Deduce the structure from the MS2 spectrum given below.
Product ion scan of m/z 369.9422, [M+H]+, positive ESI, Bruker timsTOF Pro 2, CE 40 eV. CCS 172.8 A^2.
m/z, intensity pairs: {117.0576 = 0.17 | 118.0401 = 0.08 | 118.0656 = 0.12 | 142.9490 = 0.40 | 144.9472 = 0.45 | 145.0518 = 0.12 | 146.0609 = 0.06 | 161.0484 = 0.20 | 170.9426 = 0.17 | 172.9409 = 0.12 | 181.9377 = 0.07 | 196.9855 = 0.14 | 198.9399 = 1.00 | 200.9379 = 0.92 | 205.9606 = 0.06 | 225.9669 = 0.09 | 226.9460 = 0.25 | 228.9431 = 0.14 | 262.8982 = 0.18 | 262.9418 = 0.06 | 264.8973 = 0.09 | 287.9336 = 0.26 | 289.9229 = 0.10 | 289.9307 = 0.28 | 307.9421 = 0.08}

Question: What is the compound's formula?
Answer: C10H12BrNO5S2
Question: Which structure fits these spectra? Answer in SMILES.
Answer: CS(=O)CCNS(=O)(=O)c1cc(Br)cc(C(=O)O)c1
Question: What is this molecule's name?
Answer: 3-bromo-5-[(2-methanesulfinylethyl)sulfamoyl]benzoic acid
